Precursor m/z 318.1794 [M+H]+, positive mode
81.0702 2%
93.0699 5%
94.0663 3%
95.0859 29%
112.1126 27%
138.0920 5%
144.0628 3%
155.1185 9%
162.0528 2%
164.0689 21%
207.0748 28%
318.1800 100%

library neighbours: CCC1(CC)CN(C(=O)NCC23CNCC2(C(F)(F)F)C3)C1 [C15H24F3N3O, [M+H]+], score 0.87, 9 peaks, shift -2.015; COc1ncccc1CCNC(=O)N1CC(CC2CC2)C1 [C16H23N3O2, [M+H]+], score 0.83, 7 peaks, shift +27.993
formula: C15H22F3N3O
fragments: 207.0748 C8H10F3N2O+, 112.1126 C7H14N+, 95.0859 C7H11+
groups: secondary amine; urea; piperidine; pyrrolidine; trifluoromethyl
smiles: O=C(NCC12CNCC1(C(F)(F)F)C2)N1CC2(CCCC2)C1
instrument: Bruker timsTOF Pro 2
collision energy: stepped 20/40/60 eV
ccs: 171.7
